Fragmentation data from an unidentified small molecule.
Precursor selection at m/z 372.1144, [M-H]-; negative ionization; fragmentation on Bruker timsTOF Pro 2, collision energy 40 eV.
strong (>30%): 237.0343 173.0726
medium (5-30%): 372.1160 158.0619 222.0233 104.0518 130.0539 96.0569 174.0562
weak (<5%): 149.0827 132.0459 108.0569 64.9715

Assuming [M-H]-, what neutral mass results? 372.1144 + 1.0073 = 373.1217 Da.
104 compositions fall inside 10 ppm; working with C17H19N5O3S (+2.2 ppm; RDBE 11).
Here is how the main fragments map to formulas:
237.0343 C10H9N2O3S-, loss of C7H9N3
222.0233 C10H8NO3S-, loss of C7H10N4
158.0619 C10H8NO-, loss of C7H10N4O2S
149.0827 C7H9N4-, loss of C10H9NO3S
96.0569 C4H6N3-, loss of C13H12N2O3S
Pieces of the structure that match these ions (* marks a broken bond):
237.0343 *NS(=O)(=O)c1ccc(-c2coc(C)n2)cc1
222.0233 *S(=O)(=O)c1ccc(-c2coc(C)n2)cc1
158.0619 *c1ccc(-c2coc(C)n2)cc1
149.0827 *NC1CCc2nc(C)nn2C1
The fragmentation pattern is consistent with Cc1nc2n(n1)CC(NS(=O)(=O)c1ccc(-c3coc(C)n3)cc1)CC2, formula C17H19N5O3S.
